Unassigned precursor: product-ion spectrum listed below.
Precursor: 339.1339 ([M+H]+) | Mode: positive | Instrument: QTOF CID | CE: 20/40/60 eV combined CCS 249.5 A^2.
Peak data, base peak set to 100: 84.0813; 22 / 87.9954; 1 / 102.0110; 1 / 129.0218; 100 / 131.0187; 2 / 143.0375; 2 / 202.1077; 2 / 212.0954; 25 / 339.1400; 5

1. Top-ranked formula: C14H19ClN6O2
2. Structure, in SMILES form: COC(=O)c1cn(C2CCCN(Cc3c(Cl)cnn3C)C2)nn1
